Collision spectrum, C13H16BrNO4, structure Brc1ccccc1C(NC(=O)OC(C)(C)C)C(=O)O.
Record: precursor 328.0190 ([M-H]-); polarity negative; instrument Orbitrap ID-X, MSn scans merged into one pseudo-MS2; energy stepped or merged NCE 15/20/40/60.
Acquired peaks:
MINOR [up to 5%]: 209.9546
INTERMEDIATE [5 to 30%]: 284.0276 / 41.9982 [CNO-] / 241.9449 [C8H5BrNO3-]
DOMINANT [over 30%]: 78.9184 [Br-]
